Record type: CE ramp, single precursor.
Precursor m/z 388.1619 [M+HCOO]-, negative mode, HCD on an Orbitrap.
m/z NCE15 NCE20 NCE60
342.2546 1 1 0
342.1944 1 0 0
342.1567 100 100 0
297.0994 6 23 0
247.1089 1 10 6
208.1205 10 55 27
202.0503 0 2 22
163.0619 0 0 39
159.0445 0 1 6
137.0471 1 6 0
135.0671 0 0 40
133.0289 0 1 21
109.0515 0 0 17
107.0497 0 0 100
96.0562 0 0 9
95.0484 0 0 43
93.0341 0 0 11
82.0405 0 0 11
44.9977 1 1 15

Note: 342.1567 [C17H20N5O3-] is the top peak at low CE, replaced by 107.0497 [C7H7O-] once the energy is high.
Fragments	342.1567 C17H20N5O3-, 297.0994 C15H13N4O3-, 247.1089 C13H15N2O3-, 208.1205 C9H14N5O-, 202.0503 C11H8NO3-, 163.0619 C7H7N4O-, 135.0671 C6H7N4-, 133.0289 C8H5O2-
Formula	C17H21N5O3
Smiles	Cc1nnc2n1CC(C(=O)N(C)C)N(C(=O)Cc1cccc(O)c1)C2
